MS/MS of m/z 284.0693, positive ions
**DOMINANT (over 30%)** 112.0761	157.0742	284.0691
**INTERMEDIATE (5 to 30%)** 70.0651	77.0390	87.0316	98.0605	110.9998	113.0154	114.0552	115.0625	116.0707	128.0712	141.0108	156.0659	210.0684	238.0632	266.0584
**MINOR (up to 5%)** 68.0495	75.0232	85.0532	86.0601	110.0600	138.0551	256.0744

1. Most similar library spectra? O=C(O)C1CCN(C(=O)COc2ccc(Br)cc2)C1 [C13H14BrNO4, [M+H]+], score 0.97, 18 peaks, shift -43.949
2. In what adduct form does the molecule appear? [M+H]+
3. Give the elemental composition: C13H14ClNO4
4. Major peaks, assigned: 210.0684 C11H13ClNO+; 157.0742 C7H11NO3+; 156.0659 C7H10NO3+; 141.0108 C7H6ClO+; 128.0712 C6H10NO2+; 116.0707 C5H10NO2+; 114.0552 C5H8NO2+; 112.0761 C6H10NO+
5. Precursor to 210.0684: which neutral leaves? C2H2O3
6. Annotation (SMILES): O=C(O)C1CCN(C(=O)COc2ccccc2Cl)C1
7. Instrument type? Bruker timsTOF Pro 2
8. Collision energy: stepped 20/40/60 eV
9. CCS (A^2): 161.8
